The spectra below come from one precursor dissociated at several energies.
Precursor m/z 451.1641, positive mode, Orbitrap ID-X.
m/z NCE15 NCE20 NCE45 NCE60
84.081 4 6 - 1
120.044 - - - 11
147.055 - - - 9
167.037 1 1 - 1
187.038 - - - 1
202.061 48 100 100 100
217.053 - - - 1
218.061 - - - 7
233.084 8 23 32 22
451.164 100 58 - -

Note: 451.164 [C23H24ClN6O2+] is the top peak at low CE, replaced by 202.061 [C10H8N3O2+] once the energy is high.
ADDUCT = [M+H]+
FRAGMENTS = 233.084 C13H14ClN2+, 202.061 C10H8N3O2+, 120.044 C7H6NO+
FORMULA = C23H23ClN6O2
CLASS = Azoles / Triazoles
SMILES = COc1ccc(-n2nccn2)c(C(=O)N2CCCC2(C)c2nc3c(C)c(Cl)ccc3[nH]2)c1
NAME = Nemorexant
